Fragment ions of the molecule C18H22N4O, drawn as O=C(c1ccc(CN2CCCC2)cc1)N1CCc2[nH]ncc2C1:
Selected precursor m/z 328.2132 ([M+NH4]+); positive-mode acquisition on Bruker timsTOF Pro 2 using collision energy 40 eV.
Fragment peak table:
30-100% | 104.049 [C7H6N+] 126.093
5-30% | 207.027
Collision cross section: 149.2
